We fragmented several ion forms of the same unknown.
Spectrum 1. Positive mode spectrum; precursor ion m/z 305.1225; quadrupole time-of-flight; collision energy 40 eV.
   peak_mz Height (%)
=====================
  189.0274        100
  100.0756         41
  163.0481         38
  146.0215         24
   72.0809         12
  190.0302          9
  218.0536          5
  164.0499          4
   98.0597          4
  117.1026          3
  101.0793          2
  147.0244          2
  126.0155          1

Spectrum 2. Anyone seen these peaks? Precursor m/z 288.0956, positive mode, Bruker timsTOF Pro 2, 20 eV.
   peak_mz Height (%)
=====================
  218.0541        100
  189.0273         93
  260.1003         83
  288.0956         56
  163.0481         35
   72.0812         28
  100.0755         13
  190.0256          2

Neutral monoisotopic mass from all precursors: 304.1152 from 305.1225 as [M+H]+; 304.1149 from 288.0956 as [M+H-NH3]+.
{"formula": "C12H15F3N4O2", "fragments": "from the [M+H]+ precursor, 189.0274 C7H4F3N2O+; 163.0481 C6H6F3N2+; 146.0215 C6H3F3N+; 100.0756 C5H10NO+; 72.0809 C4H10N+", "smiles": "CC(C)(CNC(=O)Nc1cc(C(F)(F)F)ccn1)C(N)=O"}
